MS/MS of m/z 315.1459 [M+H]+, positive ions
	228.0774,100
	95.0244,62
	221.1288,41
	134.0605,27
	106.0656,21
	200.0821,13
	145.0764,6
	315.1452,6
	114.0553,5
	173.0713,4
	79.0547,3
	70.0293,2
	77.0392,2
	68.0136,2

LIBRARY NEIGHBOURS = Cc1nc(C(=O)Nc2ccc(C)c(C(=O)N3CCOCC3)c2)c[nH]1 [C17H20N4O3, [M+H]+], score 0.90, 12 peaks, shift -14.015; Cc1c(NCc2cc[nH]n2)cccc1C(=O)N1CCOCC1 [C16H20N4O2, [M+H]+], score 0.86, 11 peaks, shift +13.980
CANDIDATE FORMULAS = C10H24Cl2N6O (-0.8 ppm), C13H19FN4O4 (-1.3 ppm), C8H20ClFN8O2 (+1.4 ppm), C16H18N4O3 (+2.3 ppm); 41 CHNOPSFCl formulas within 10 ppm
FORMULA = C16H18N4O3
FRAGMENTS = 228.0774 C12H10N3O2+; 221.1288 C12H17N2O2+; 95.0244 C4H3N2O+
NEUTRAL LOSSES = C4H9NO (morpholine) to 228.0774
DIAGNOSTIC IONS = 77.0392 = phenyl
SMILES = Cc1ccc(NC(=O)c2cnc[nH]2)cc1C(=O)N1CCOCC1
NAME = N-[4-methyl-3-(morpholine-4-carbonyl)phenyl]-1H-imidazole-5-carboxamide
INSTRUMENT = Bruker timsTOF Pro 2
COLLISION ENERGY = stepped 20/40/60 eV
CCS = 177.1
